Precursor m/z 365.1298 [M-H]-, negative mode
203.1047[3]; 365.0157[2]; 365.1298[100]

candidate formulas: C17H18N8S (-1.2 ppm), C10H21F3N4O7 (+2.3 ppm), C13H26ClF3N2O2S (+4.1 ppm), C14H19FN8OS (-4.3 ppm); 48 CHNOPSFCl formulas within 5 ppm
formula: C17H18N8S
fragments: 203.1047 C9H11N6-
name: 1-{[3-(THIOPHEN-2-YL)-1H-PYRAZOL-4-YL]METHYL}-4-{[1,2,4]TRIAZOLO[4,3-B]PYRIDAZIN-7-YL}PIPERAZINE
smiles: c1csc(-c2[nH]ncc2CN2CCN(c3cnn4cnnc4c3)CC2)c1
instrument: Orbitrap ID-X
collision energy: 20% (normalized)
